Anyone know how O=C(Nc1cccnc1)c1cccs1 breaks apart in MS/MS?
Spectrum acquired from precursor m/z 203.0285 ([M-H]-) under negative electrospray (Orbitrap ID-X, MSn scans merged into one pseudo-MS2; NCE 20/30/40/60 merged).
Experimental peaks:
- 82.9957(1.000)
- 203.0281(0.598)
- 119.0248(0.129)
- 93.0457(0.096)
- 56.9800(0.080)
- 65.0144(0.029)
- 41.9982(0.022)
